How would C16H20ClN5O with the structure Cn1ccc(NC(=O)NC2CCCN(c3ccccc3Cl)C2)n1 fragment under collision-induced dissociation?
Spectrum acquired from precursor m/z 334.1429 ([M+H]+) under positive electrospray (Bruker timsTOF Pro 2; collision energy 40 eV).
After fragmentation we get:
96.057 0.04; 124.051 0.95; 130.066 0.02; 138.011 0.09; 140.027 0.07; 152.027 0.03
158.097 0.03; 159.104 0.03; 166.043 0.13; 194.074 1.00
